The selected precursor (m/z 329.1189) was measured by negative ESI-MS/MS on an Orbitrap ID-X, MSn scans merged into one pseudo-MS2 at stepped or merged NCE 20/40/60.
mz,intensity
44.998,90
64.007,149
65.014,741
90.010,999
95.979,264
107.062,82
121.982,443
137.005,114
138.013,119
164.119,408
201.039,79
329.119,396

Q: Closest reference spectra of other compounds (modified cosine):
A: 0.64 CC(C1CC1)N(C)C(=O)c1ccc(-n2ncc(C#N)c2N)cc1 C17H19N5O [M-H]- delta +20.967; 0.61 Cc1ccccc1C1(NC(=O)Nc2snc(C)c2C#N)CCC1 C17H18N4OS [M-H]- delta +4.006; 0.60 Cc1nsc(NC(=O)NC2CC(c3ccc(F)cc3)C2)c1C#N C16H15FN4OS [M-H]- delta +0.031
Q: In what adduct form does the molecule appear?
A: [M-H]-
Q: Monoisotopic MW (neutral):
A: 330.1263
Q: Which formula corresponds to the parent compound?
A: C15H18N6OS
Q: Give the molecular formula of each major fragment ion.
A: 164.119 C9H14N3-, 138.013 C5H4N3S-, 137.005 C5H3N3S-, 121.982 C4N3S-, 107.062 C6H7N2-, 65.014 C3HN2-, 64.007 C3N2-
Q: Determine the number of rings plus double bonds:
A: 10
Q: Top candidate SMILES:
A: Cc1nsc(NC(=O)N2CCC(c3cnn(C)c3)CC2)c1C#N
